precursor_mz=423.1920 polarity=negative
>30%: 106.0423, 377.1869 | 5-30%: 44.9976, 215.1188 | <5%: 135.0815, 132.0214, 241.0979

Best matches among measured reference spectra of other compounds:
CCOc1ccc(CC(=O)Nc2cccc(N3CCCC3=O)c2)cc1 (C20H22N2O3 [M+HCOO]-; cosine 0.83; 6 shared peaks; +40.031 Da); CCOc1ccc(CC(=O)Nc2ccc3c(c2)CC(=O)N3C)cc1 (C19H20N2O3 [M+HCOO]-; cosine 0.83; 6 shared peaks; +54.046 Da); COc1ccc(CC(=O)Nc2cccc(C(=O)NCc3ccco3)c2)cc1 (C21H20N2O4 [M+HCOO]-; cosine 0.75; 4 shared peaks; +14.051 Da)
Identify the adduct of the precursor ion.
[M+HCOO]-
Formula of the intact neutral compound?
C23H26N2O3
Write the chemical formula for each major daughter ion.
377.1869 C23H25N2O3-; 215.1188 C13H15N2O-; 106.0423 C7H6O-
Structure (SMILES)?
CCOc1ccc(CC(=O)Nc2ccc3c(c2)CCCN3C(=O)C2CC2)cc1
Which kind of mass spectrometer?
Orbitrap ID-X, MSn scans merged into one pseudo-MS2
Which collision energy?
stepped or merged NCE 15/20/40/60
